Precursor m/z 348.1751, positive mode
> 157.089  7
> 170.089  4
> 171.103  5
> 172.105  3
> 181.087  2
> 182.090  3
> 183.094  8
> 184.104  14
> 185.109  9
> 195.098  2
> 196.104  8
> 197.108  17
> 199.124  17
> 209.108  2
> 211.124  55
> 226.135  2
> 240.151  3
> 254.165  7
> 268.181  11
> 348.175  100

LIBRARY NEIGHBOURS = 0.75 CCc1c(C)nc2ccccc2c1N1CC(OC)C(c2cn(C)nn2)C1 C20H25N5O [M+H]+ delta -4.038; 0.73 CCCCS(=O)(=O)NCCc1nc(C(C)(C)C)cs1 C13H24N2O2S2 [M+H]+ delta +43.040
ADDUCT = [M+H]+
FORMULA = C18H25N3O2S
SMILES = Cc1cnc2c(C)cccc2c1N1CCC(N(C)S(C)(=O)=O)CC1
INSTRUMENT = Bruker timsTOF Pro 2
COLLISION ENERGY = 20/40/60 eV combined
CCS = 184.4
